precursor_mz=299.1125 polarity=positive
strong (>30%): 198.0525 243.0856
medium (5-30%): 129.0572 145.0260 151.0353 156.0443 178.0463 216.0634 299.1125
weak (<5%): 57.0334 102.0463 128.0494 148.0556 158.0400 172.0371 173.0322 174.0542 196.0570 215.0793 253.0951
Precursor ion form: [M+H]+. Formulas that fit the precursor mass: C10H15ClN8O (-1.7 ppm), C13H13F3N4O (+3.6 ppm), C7H15F5N4O3 (-4.1 ppm), C14H22Cl2F2 (-4.8 ppm); 21 CHNOPSFCl formulas within 5 ppm. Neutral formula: C13H13F3N4O. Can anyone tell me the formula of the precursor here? C13H14F3N4O+. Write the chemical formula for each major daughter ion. 243.0856 C10H10F3N4+, 145.0260 C7H4F3+, 57.0334 C3H5O+. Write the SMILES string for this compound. n1nc(CNC(=O)CC)cn1-c1cccc(C(F)(F)F)c1. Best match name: N-({1-[3-(trifluoromethyl)phenyl]-1H-1,2,3-triazol-4-yl}methyl)propanamide. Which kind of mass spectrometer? Orbitrap ID-X. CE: NCE 20/30/60 merged.
